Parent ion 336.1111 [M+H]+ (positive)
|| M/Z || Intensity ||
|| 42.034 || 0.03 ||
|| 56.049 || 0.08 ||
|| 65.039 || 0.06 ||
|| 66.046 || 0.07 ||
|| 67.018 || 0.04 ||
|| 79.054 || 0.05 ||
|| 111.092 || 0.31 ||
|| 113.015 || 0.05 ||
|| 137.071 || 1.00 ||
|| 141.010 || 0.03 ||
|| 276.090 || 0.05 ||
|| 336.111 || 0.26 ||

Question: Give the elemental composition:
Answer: C16H18ClN3O3
Question: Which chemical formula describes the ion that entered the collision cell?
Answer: C16H19ClN3O3+
Question: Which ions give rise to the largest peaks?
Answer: 276.090 C14H15ClN3O+, 137.071 C7H9N2O+, 113.015 C6H6Cl+, 111.092 C6H11N2+, 79.054 C6H7+
Question: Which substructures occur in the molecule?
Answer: carboxylic acid, amide, benzene ring, pyrazole, aryl chloride
Question: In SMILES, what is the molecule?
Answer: Cc1nn(C)c(C)c1C(=O)NC(CC(=O)O)c1cccc(Cl)c1
Question: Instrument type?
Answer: Orbitrap ID-X, MSn scans merged into one pseudo-MS2
Question: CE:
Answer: merged NCE 20/30/40/60
